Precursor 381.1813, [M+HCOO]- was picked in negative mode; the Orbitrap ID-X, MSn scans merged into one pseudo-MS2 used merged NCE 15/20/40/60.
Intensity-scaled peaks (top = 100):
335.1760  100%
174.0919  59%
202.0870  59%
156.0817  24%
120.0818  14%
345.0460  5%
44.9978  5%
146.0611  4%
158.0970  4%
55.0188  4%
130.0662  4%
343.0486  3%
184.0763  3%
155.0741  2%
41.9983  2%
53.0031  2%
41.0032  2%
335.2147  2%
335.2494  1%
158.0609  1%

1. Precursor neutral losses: CH2O2 (formic acid from the adduct) to 335.1760
2. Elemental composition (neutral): C21H24N2O2
3. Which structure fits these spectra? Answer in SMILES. Cc1ccc(NC(=O)C2CC(=O)N(c3ccc(C)cc3C)C2)c(C)c1
